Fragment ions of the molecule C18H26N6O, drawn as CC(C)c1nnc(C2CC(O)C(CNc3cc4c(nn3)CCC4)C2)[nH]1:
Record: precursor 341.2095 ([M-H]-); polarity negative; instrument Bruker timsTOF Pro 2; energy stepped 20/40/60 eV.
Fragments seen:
ProductMz | RA | label
:--- | :--- | :---
341.2107 | 1.00 | C18H25N6O-
323.1992 | 0.12 | C18H23N6-
206.1309 | 0.03 | C11H16N3O-
204.1142 | 0.05 | C11H14N3O-
188.1199 | 0.06 | C11H14N3-
176.1196 | 0.06 | C10H14N3-
174.1038 | 0.02 | C10H12N3-
160.0870 | 0.03 | C9H10N3-
134.0835 | 0.03 | C8H10N2-
134.0720 | 0.19 | C7H8N3-
104.0505 | 0.02 | C7H6N-
CCS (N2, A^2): 201.9
